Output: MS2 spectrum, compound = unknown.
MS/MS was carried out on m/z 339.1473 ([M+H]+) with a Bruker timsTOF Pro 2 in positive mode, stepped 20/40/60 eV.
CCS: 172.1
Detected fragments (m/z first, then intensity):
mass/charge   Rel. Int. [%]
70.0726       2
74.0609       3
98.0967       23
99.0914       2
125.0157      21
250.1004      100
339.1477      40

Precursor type [M+H]+; M(neutral) = 339.1473 - 1.0073 = 338.1400 Da.
Elemental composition C17H23ClN2O3 (+0.9 ppm, RDBE 7), picked from 51 formulas within 10 ppm.
Reading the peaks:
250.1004 C14H17ClNO+, loss of C3H7NO2
125.0157 C7H6Cl+, loss of C10H18N2O3; chlorobenzyl
98.0967 C6H12N+, loss of C11H12ClNO3
Give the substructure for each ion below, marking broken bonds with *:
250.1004 *C1CCCN(C(=O)Cc2ccc(Cl)cc2)CC1
125.0157 *Cc1ccc(Cl)cc1
98.0967 *C1CCCN(*)CC1
Top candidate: 2-({1-[2-(4-chlorophenyl)acetyl]azepan-4-yl}(methyl)amino)acetic acid, C17H23ClN2O3, SMILES CN(CC(=O)O)C1CCCN(C(=O)Cc2ccc(Cl)cc2)CC1
Stereoisomers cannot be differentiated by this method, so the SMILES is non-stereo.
